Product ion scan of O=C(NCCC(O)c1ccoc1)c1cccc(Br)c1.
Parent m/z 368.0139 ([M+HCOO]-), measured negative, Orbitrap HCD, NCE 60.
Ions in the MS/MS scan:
large (over 30%): m/z 44.998	78.919 [Br-]	197.956 [C7H5BrNO-]
medium (5 to 30%): m/z 41.998 [CNO-]	67.019 [C4H3O-]	109.029 [C6H5O2-]
